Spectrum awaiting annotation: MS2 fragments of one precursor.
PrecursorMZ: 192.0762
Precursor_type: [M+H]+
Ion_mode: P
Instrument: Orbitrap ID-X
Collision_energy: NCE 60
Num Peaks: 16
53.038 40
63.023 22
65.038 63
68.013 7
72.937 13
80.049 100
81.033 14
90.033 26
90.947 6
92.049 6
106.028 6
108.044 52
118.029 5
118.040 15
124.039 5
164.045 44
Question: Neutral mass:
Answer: 191.0695
Question: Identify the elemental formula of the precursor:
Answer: C9H10N3O2+
Question: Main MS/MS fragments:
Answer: 164.045 C7H6N3O2+, 118.040 C6H4N3+
Question: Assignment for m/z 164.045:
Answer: C7H6N3O2+
Question: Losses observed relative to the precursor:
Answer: C2H4 (ethylene) to 164.045; C3H6O2 (C3H6O2 (methyl acetate or propionic acid)) to 118.040
Question: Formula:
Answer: C9H9N3O2
Question: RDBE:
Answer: 7
Question: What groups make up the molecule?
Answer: carboxylic acid; benzene ring
Question: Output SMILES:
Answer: CCn1nnc2cc(C(=O)O)ccc21
